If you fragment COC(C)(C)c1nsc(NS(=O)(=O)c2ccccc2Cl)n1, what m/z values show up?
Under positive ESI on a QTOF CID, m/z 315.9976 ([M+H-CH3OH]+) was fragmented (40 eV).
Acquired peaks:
strong (>30%): 111.0002 140.0276
medium (5-30%): 99.0147 139.0060 142.9723 141.0362 149.0716
weak (<5%): 174.9633 121.0758 81.0462 148.0865 158.9675 75.0233 93.0348 98.0053
Collision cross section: 173.4
